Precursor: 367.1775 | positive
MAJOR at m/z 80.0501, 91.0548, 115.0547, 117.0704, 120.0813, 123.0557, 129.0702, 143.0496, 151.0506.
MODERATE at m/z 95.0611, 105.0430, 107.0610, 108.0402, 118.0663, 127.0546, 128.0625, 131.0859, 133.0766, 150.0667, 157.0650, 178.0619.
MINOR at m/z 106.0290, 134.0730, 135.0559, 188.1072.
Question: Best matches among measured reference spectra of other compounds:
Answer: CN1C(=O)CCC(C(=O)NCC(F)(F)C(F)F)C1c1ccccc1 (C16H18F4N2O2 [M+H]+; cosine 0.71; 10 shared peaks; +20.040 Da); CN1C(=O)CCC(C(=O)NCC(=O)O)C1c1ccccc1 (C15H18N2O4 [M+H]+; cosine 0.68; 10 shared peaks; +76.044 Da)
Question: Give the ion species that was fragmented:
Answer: [M+H]+
Question: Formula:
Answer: C20H22N4O3
Question: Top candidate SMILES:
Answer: O=C(C1CCC(=O)N(C)C1c1ccccc1)N1CCc2nc[nH]c(=O)c2C1
Question: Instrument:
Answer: Bruker timsTOF Pro 2
Question: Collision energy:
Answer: 60 eV
Question: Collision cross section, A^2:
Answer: 190.0
